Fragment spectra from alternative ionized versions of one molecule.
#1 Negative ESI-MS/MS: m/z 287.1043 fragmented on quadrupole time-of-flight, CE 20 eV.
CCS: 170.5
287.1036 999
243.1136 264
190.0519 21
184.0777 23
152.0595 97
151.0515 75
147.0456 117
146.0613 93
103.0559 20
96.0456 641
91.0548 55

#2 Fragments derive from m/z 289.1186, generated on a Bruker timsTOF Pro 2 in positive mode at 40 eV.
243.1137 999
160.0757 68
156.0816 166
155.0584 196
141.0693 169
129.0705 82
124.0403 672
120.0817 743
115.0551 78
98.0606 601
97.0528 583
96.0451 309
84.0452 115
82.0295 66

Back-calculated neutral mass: 288.1116 from 287.1043 as [M-H]-; 288.1113 from 289.1186 as [M+H]+.
Based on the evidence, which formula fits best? C15H16N2O4. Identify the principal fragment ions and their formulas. from the [M+H]+ precursor, 243.1137 C14H15N2O2+, 124.0403 C6H6NO2+, 120.0817 C8H10N+, 98.0606 C5H8NO+, 97.0528 C5H7NO+. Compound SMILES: N(C(=O)c1oc(C)nc1C)C(Cc1ccccc1)C(=O)O. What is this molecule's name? 2-[(2,4-dimethyl-1,3-oxazol-5-yl)formamido]-3-phenylpropanoic acid.
